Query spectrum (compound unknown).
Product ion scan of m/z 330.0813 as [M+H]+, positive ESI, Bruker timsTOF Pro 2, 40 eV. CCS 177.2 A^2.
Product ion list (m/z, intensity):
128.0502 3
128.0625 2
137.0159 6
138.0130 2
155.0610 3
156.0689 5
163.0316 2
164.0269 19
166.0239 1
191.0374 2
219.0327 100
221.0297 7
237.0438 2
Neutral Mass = 329.0731
Precursor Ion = C17H14ClFN3O+
Fragments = 219.0327 C11H8ClN2O+
Formula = C17H13ClFN3O
Rdbe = 12
Groups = amide; benzene ring; pyrazole; aryl fluoride; aryl chloride
Smiles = Cc1c(C(=O)Nc2ccccc2F)n[nH]c1-c1ccc(Cl)cc1
Name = 5-(4-chlorophenyl)-N-(2-fluorophenyl)-4-methyl-1H-pyrazole-3-carboxamide
